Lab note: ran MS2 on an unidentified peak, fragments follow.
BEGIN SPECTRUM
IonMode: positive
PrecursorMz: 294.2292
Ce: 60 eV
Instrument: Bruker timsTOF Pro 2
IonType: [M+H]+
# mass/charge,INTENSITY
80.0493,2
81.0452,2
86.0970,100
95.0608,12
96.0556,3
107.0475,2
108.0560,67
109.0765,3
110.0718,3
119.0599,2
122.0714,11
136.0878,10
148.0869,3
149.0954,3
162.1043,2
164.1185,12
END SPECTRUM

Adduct [M+H]+ -> M = 294.2292 - 1.0073 = 293.2219 Da
Got 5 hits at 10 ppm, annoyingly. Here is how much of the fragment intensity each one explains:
C15H27N5O +1.2 ppm, 100%
C12H28FN5O2 -2.7 ppm, 48%
C13H32N3O2P -4.4 ppm, 48%
In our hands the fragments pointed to C15H27N5O: +1.2 ppm, RDBE 5.
MS2 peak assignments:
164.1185 C9H14N3+, loss of C6H14N2O
136.0878 C7H10N3+, loss of C8H18N2O
122.0714 C6H8N3+, loss of C9H20N2O
110.0718 C5H8N3+, loss of C10H20N2O
108.0560 C5H6N3+, loss of C10H22N2O
95.0608 C5H7N2+, loss of C10H21N3O
86.0970 C5H12N+, loss of C10H16N4O
Structural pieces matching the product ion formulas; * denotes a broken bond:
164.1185 *C1CCCN(c2cnn(C)c2)C1
95.0608 *NC1CCCN(*)C1
86.0970 *CN(CC)CC
Structure: CCN(CC)CC(=O)NC1CCCN(c2cnn(C)c2)C1 (C15H27N5O).
